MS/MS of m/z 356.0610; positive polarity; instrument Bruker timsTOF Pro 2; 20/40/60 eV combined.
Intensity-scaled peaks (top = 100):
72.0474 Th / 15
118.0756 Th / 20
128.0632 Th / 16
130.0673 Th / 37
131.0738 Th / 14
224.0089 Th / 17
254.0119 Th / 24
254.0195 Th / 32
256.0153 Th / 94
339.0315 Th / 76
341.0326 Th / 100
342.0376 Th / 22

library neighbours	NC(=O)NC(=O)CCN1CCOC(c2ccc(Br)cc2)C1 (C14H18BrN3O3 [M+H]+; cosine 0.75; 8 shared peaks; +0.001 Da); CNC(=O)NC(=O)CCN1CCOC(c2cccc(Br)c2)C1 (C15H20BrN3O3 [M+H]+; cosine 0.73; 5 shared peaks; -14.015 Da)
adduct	[M+H]+
formula	C14H18BrN3O3
smiles	NC(=O)NC(=O)CCN1CCOC(c2cccc(Br)c2)C1
name	{3-[2-(3-bromophenyl)morpholin-4-yl]propanoyl}urea
